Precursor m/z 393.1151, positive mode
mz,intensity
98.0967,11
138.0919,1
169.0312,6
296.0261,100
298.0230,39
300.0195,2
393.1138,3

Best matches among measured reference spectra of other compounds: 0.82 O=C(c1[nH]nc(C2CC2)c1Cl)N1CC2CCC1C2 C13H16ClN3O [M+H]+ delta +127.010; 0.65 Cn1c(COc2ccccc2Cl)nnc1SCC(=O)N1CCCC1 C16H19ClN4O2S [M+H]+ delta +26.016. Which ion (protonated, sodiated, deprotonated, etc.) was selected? [M+H]+. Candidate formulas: C18H21ClN4O2S (+1.1 ppm), C11H20F3N4O6P (+1.4 ppm), C20H21FO5S (-4.0 ppm), C23H17FO5 (+4.6 ppm), C10H19ClF6N4O3 (+7.2 ppm); 171 CHNOPSFCl formulas within 10 ppm. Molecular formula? C18H21ClN4O2S. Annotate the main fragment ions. 296.0261 C12H11ClN3O2S+; 98.0967 C6H12N+. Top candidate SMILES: CN(C(=O)CSc1nnc(COc2ccccc2Cl)n1C)C1=CCCC1. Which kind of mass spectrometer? Bruker timsTOF Pro 2. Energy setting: 20 eV. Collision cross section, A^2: 195.2.
